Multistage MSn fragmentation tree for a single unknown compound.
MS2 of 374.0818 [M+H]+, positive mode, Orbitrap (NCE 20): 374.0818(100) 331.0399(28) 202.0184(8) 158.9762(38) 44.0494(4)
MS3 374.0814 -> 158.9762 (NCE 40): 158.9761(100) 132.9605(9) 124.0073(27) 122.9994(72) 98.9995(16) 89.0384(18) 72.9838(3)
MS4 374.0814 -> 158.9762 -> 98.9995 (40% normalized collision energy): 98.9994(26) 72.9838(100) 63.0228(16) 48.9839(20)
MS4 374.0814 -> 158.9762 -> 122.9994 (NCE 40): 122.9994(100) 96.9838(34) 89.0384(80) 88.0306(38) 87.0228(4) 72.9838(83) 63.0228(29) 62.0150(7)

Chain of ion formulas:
C19H18Cl2N3O+ -(C12H13N3O)-> C7H5Cl2+ -(C2HCl)-> C5H4Cl+
C19H18Cl2N3O+ -(C12H13N3O)-> C7H5Cl2+ -(ClH)-> C7H4Cl+
Formula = C19H17Cl2N3O
Smiles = CN1CC(c2nc3ccccc3n2Cc2ccc(Cl)c(Cl)c2)CC1=O
